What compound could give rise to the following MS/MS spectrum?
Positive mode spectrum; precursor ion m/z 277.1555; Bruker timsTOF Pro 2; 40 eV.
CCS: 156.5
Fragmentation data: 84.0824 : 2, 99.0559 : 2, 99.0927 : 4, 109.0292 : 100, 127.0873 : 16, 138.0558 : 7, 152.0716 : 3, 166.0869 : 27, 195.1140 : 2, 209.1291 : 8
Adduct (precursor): [M+H]+
Neutral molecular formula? C15H20N2O3
Assigned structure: Cc1ccoc1C(=O)N1CCCN(C(=O)C2CC2)CC1
Known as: 1-cyclopropanecarbonyl-4-(3-methylfuran-2-carbonyl)-1,4-diazepane
